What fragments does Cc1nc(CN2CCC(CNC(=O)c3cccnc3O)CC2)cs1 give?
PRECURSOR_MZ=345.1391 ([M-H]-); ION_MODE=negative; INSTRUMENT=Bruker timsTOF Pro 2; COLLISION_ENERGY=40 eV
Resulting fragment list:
big peaks (>30%): 94.0292 [C5H4NO-] 232.1083 [C12H14N3O2-] 345.1379 [C17H21N4O2S-]. mid-size peaks (5-30%): 150.0429 [C7H6N2O2-] 177.0667 [C9H9N2O2-] 189.0667 [C10H9N2O2-] 234.1254 [C12H16N3O2-]. small peaks (<5%): 120.0218 191.0819 [C10H11N2O2-] 311.1507.
Collision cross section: 202.9
